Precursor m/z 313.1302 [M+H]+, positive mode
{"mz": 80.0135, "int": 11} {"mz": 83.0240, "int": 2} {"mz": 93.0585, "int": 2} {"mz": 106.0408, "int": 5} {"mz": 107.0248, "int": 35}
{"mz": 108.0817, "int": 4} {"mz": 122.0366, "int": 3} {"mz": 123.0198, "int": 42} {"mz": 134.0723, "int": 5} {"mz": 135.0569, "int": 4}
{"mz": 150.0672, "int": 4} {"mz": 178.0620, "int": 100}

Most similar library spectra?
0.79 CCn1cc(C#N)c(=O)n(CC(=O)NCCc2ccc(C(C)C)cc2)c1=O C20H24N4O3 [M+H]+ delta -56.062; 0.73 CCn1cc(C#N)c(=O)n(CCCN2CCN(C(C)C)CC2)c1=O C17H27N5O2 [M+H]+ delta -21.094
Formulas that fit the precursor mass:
C9H22ClN6O2P (-0.4 ppm), C16H16N4O3 (+2.2 ppm), C11H16F4N4O2 (+6.4 ppm); 41 CHNOPSFCl formulas within 10 ppm
Which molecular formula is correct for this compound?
C16H16N4O3
What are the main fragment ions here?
178.0620 C8H8N3O2+; 150.0672 C7H8N3O+; 135.0569 C7H7N2O+; 134.0723 C7H8N3+; 108.0817 C7H10N+; 107.0248 C5H3N2O+; 106.0408 C5H4N3+
Predicted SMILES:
CCn1cc(C#N)c(=O)n(CC(=O)N(C)c2ccccc2)c1=O
Compound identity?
2-(5-cyano-3-ethyl-2,6-dioxo-1,2,3,6-tetrahydropyrimidin-1-yl)-N-methyl-N-phenylacetamide
Instrument:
Bruker timsTOF Pro 2
Collision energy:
40 eV
Collision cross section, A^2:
172.3
